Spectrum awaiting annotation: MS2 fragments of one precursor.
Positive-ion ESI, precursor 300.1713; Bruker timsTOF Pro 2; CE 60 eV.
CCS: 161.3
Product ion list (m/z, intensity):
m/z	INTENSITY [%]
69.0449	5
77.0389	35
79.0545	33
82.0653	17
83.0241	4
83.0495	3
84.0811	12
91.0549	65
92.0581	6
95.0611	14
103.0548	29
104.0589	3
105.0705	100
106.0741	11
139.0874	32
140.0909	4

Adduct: [M+H]+
Neutral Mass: 299.1634
Precursor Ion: C17H22N3O2+
Fragments: 139.0874 C7H11N2O+, 105.0705 C8H9+, 103.0548 C8H7+, 95.0611 C5H7N2+, 91.0549 C7H7+, 82.0653 C5H8N+, 79.0545 C6H7+, 77.0389 C6H5+
Diagnostic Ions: 91.0549 = benzyl/tropylium; 84.0811 = tetrahydropyridinium (piperidine type); 77.0389 = phenyl
Formula: C17H21N3O2
Rdbe: 9
Groups: amide; benzene ring; piperidine
Name: 1-[3-(3-methyl-1,2,4-oxadiazol-5-yl)piperidin-1-yl]-3-phenylpropan-1-one
Smiles: Cc1noc(C2CCCN(C(=O)CCc3ccccc3)C2)n1
